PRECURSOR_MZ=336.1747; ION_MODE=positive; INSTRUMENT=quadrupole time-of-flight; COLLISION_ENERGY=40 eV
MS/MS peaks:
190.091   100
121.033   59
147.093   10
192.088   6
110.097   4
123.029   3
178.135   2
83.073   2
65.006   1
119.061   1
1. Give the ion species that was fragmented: [M+H]+
2. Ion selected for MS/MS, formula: C17H26N3O2S+
3. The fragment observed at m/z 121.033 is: C4H9O2S+
4. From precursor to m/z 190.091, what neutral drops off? C9H10N2
5. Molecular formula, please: C17H25N3O2S
6. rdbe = 7
7. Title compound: 1-ethyl-2-[1-(3-methanesulfonylpropyl)pyrrolidin-2-yl]-1H-1,3-benzodiazole
8. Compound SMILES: CCn1c(C2CCCN2CCCS(C)(=O)=O)nc2ccccc21
